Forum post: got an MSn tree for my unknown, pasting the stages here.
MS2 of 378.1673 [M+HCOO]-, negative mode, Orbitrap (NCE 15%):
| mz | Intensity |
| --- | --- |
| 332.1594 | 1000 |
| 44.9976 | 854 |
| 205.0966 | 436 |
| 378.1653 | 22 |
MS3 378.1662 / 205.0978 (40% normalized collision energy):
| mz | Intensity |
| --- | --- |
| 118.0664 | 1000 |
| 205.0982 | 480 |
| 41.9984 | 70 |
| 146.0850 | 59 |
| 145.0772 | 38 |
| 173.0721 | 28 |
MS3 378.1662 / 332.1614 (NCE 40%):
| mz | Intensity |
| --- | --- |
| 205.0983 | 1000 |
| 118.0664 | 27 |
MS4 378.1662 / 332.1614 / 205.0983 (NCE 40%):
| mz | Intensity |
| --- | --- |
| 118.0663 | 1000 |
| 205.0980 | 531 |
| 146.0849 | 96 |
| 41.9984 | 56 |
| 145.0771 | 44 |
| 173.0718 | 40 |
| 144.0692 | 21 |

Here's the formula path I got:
C18H24N3O6-, minus C7H11NO4 gives C11H13N2O2-
C18H24N3O6-, minus CH2O2 gives C17H22N3O4-, minus C6H9NO2 gives C11H13N2O2-
Which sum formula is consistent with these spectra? C17H23N3O4
Candidate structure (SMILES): COC(=O)N1CCc2ccc(NC(=O)NC3CCOCC3)cc2C1
